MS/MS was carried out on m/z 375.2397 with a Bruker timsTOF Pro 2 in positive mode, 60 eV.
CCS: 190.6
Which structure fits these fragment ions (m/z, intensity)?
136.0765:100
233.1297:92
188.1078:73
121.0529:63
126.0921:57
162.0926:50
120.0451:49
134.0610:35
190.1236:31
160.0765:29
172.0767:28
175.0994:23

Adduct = [M+H]+
Precursor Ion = C20H31N4O3+
Formula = C20H30N4O3
Groups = amide, methoxy, aniline nitrogen, urea, benzene ring, piperidine, pyrrolidine
Smiles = COc1ccccc1N1CCC(CNC(=O)N2CCCC(CC(N)=O)C2)C1
